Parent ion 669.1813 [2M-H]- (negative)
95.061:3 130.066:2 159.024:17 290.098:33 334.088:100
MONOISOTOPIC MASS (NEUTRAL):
335.0940
Suggest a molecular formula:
C15H17N3O4S
Structure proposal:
C(=O)(O)CC1CN(S(=O)(=O)c2cnn(CC)c2)c2ccccc21
Instrument:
Bruker timsTOF Pro 2
Collision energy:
stepped 20/40/60 eV
CCS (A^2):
239.5
